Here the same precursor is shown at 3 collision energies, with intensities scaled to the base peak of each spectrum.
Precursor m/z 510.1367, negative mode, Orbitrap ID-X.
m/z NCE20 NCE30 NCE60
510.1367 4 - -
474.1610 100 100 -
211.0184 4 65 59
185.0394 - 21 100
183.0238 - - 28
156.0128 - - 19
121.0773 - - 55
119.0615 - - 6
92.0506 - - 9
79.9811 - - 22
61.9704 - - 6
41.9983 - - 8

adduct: [M+Cl]-
fragments: 474.1610 C25H24N5O3S-, 211.0184 C8H7N2O3S-, 156.0128 C6H6NO2S-, 121.0773 C7H9N2-, 79.9811 H2NO2S-
formula: C25H25N5O3S
smiles: NS(=O)(=O)c1cccc(CNC(=O)NCc2cn(Cc3ccccc3)nc2-c2ccccc2)c1
